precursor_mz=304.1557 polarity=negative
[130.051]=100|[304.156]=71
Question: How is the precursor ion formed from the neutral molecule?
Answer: [M-H]-
Question: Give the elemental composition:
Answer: C17H23NO4
Question: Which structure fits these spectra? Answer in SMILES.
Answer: CCc1ccc(C(C)CC(=O)N2CCOC(C(=O)O)C2)cc1
Question: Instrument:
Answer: Bruker timsTOF Pro 2
Question: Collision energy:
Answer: stepped 20/40/60 eV
Question: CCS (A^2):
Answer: 178.0
